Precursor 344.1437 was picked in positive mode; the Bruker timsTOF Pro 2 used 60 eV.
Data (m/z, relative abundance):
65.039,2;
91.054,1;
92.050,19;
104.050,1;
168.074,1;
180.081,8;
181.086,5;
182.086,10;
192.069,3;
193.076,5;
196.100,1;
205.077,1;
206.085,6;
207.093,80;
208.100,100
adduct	[M+H]+
formula	C18H21N3O2S
smiles	CCN(CC)S(=O)(=O)c1ccc(-c2cn3cc(C)ccc3n2)cc1
name	N,N-diethyl-4-{6-methylimidazo[1,2-a]pyridin-2-yl}benzene-1-sulfonamide
